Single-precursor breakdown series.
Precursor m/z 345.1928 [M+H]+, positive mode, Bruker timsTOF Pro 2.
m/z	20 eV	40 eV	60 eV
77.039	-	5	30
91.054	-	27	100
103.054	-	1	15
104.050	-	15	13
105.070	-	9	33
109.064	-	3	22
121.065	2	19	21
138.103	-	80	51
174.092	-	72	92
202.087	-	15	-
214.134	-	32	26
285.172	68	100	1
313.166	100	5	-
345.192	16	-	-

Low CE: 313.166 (C17H21N4O2+) most intense. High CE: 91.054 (C7H7+) most intense.
Identify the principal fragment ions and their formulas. 313.166 C17H21N4O2+, 285.172 C16H21N4O+, 202.087 C12H12NO2+, 174.092 C11H12NO+, 138.103 C7H12N3+, 121.065 C8H9O+, 109.064 C7H9O+, 105.070 C8H9+
Formula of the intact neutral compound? C18H24N4O3
Which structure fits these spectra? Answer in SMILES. CCCc1n[nH]c(C2CN(C(=O)C(OC)c3ccccc3)CCO2)n1
